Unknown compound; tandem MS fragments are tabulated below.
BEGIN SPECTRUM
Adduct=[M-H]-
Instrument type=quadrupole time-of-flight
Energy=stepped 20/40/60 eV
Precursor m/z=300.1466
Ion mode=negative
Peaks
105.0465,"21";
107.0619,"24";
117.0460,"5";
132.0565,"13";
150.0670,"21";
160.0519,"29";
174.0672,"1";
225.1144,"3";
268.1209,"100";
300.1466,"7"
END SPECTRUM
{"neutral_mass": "301.1539", "precursor_ion": "C15H18N5O2-", "formula": "C15H19N5O2", "groups": "amide; methoxy; pyrrolidine; imidazole; pyrimidine", "smiles": "COC1CC(c2ncc[nH]2)N(C(=O)c2cnc(C)nc2C)C1"}
